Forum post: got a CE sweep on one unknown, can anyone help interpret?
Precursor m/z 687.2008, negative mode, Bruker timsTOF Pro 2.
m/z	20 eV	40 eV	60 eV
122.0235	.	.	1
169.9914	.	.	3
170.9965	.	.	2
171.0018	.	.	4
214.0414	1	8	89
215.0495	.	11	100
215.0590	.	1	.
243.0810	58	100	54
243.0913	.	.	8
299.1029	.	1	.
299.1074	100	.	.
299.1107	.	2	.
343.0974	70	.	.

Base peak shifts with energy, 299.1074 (C13H19N2O4S-) first, then 215.0495 (C8H11N2O3S-) at the top of the ramp.
Precursor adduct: [2M-H]-. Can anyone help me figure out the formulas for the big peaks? 299.1074 C13H19N2O4S-; 243.0810 C10H15N2O3S-; 215.0495 C8H11N2O3S-. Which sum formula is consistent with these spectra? C14H20N2O6S. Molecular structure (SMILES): c1c(S(=O)(=O)N(C)C)ccc(OCC)c1NC(=O)C(C)C(=O)O.
